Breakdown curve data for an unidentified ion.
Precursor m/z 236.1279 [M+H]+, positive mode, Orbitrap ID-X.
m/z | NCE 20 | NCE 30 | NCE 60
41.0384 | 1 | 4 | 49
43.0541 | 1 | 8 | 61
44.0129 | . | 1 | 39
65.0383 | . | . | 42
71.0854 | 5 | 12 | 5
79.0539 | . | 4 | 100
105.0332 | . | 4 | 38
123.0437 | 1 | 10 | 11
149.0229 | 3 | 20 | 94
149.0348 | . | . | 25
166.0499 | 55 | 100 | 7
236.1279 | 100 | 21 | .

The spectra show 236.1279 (C13H18NO3+) as the strongest signal at low energy, with 79.0539 (C6H7+) taking its place at high energy.
{"formula": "C13H17NO3", "smiles": "CC(C)(C)CNC(=O)c1ccc(C(=O)O)cc1", "name": "4-[(2,2-dimethylpropyl)carbamoyl]benzoic acid"}
